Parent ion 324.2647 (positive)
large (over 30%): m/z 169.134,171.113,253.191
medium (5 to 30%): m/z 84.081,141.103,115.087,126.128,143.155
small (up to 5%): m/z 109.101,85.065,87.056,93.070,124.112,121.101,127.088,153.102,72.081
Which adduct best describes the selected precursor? [M+H]+
Neutral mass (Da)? 323.2573
Possible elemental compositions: C18H33N3O2 (+0.5 ppm), C11H33N9S (-1.7 ppm), C15H34FN3O3 (-3.1 ppm), C11H30FN9O (+5.2 ppm), C16H32F3N3 (+8.0 ppm); 7 CHNOPSFCl formulas within 10 ppm
From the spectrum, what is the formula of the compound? C18H33N3O2
Please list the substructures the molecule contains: tertiary amine; urea; pyrrolidine
Suggested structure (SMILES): CC(CCN1CCCC1)NC(=O)NC1CCOC2(CCCC2)C1
Which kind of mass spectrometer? Bruker timsTOF Pro 2
Energy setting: 40 eV
CCS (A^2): 187.0
